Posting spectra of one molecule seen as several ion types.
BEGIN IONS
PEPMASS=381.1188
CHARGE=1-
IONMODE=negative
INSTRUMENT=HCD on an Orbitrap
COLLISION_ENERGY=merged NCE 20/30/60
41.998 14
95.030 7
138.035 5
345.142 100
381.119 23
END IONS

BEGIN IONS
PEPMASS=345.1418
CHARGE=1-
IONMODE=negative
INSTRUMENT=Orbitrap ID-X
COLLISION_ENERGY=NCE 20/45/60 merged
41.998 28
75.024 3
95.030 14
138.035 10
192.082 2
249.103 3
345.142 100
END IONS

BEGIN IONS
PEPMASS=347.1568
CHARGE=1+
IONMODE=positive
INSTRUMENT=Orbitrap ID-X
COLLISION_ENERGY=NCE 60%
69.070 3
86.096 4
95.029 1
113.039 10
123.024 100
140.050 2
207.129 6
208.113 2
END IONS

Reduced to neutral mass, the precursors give 346.1494 from 381.1188 as [M+Cl]-, 346.1491 from 345.1418 as [M-H]-, 346.1495 from 347.1568 as [M+H]+.
{"formula": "C19H20F2N2O2", "fragments": "from the [M+Cl]- precursor, 345.142 C19H19F2N2O2-, 95.030 C6H4F-, 41.998 CNO-", "smiles": "CC(C)(CNC(=O)c1cccc(F)c1)CNC(=O)c1cccc(F)c1", "name": "3-fluoro-N-{3-[(3-fluorobenzoyl)amino]-2,2-dimethylpropyl}benzamide"}
